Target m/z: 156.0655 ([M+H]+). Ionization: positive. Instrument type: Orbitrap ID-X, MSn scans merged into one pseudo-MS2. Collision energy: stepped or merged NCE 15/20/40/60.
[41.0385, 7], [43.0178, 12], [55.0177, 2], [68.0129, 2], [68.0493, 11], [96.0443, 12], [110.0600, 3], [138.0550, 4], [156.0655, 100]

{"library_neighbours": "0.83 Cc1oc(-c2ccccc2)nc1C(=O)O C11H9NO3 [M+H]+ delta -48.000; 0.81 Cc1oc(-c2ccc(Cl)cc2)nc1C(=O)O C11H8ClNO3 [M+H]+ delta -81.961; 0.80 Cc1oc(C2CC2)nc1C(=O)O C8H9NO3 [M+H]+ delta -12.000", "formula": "C7H9NO3", "smiles": "CCc1nc(C(=O)O)c(C)o1"}
